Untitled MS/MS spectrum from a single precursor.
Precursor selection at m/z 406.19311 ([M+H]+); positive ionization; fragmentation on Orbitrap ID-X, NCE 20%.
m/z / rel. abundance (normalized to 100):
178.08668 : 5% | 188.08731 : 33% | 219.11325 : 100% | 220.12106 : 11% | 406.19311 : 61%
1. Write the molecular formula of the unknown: C24H24FN3O2
2. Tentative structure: Fc1ccc(-c2cncc(CN3CCN(c4cccc5c4OCCO5)CC3)c2)cc1
3. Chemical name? Adoprazine
